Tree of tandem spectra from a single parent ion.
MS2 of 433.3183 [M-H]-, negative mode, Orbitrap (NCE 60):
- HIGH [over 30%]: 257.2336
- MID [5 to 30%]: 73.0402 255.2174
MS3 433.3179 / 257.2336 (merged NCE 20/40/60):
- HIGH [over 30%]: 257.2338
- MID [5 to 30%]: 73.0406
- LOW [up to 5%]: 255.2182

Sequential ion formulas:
C24H41N4O3-, minus C11H12O2 gives C13H29N4O-
{"formula": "C24H42N4O3", "name": "Philanthotoxin-74", "smiles": "CCCC(=O)NC(Cc1ccc(O)cc1)C(=O)NCCCCCCCNCCCCN"}
